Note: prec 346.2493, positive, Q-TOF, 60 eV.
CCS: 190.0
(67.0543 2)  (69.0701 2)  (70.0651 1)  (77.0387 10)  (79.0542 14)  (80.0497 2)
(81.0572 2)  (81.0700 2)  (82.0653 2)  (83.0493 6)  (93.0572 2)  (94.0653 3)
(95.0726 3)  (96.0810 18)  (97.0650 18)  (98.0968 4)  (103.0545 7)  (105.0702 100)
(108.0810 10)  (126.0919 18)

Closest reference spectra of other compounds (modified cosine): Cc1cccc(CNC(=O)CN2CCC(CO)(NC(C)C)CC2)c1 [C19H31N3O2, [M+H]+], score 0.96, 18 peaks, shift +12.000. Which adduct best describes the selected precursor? [M+H]+. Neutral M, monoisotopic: 345.2416. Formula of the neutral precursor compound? C20H31N3O2. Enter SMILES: Cc1cccc(CNC(=O)CN2CCC(CO)(NCC3CC3)CC2)c1.
